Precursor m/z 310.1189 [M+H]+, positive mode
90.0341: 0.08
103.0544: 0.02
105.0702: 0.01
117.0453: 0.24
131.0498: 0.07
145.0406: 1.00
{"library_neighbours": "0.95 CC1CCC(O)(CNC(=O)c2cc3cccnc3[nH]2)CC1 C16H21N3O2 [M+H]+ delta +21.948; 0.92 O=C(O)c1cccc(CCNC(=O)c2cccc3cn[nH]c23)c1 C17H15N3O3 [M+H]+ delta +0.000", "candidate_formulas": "C10H20F4NO3P (-0.2 ppm), C17H15N3O3 (+0.9 ppm), C15H17F2N3S (+1.6 ppm), C12H21FNO5P (-8.1 ppm); 40 CHNOPSFCl formulas within 10 ppm", "formula": "C17H15N3O3", "smiles": "O=C(O)c1ccc(CCNC(=O)c2cccc3cn[nH]c23)cc1", "instrument": "Bruker timsTOF Pro 2", "collision_energy": "40 eV", "ccs": "163.3"}
